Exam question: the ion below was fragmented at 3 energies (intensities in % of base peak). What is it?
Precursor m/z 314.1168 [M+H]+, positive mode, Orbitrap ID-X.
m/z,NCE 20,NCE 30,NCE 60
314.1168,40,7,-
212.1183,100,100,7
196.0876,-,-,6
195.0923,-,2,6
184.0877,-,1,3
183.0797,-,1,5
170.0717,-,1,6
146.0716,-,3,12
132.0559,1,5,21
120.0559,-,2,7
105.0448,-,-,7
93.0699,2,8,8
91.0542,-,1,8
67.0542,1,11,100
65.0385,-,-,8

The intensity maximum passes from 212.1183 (C13H14N3+) at low energy to 67.0542 (C5H7+) at high energy.
FRAGMENTS	212.1183 C13H14N3+, 146.0716 C8H8N3+, 132.0559 C7H6N3+, 67.0542 C5H7+
FORMULA	C16H16ClN5
SMILES	C1C2CCC(CC1n1cc(Cl)cn1)N2c1cccnc1C#N
